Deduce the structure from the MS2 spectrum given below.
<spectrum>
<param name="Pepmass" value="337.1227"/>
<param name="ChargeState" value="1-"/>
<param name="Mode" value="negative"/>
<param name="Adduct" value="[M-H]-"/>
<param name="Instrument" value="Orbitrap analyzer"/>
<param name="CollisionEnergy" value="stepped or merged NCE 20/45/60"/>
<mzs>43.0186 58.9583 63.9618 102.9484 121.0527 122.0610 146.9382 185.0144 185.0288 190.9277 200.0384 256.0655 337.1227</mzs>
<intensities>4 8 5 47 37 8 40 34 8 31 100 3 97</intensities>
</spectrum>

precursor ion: C16H21N2O4S-
fragments: 200.0384 C8H10NO3S-; 185.0144 C7H7NO3S-; 122.0610 C7H8NO-; 121.0527 C7H7NO-; 63.9618 O2S-; 43.0186 C2H3O-
formula: C16H22N2O4S
rdbe: 7
groups: alcohol, methoxy, sulfonamide, benzene ring
smiles: COc1ccc(S(=O)(=O)NCCC(O)c2cccn2C)c(C)c1
